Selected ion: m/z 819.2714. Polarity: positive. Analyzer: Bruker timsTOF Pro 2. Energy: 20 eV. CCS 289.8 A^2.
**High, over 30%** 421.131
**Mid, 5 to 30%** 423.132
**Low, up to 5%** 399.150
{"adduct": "[2M+Na]+", "formula": "C20H22N4O3S", "precursor_ion": "C40H44N8NaO6S2+"}
